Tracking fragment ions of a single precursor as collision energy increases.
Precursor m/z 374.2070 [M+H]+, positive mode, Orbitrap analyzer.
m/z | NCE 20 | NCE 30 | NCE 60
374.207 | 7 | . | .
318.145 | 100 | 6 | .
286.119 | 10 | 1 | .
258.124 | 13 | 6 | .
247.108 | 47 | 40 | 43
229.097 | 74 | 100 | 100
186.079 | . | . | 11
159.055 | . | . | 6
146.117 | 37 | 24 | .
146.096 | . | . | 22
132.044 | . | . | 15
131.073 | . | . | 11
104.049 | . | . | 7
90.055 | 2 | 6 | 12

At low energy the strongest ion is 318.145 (C16H20N3O4+), but at high energy 229.097 (C13H13N2O2+) outgrows it.
Interpreted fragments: 318.145 C16H20N3O4+; 258.124 C14H16N3O2+; 229.097 C13H13N2O2+; 186.079 C11H10N2O+; 146.117 C7H16NO2+; 90.055 C3H8NO2+. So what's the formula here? C20H27N3O4. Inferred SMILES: c1cc(-n2cc(O)c(C(=O)N(CC(=O)OC)C(C)CC)n2)ccc1C(C)C.
